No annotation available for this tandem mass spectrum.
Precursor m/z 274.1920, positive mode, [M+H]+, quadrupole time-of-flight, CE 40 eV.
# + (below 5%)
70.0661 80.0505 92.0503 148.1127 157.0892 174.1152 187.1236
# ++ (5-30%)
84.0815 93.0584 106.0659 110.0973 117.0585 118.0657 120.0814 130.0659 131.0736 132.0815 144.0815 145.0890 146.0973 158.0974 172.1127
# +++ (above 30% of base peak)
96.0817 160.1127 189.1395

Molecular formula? C16H23N3O
Structural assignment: O=C(CN1CCCC1CCc1ccccn1)NC1CC1
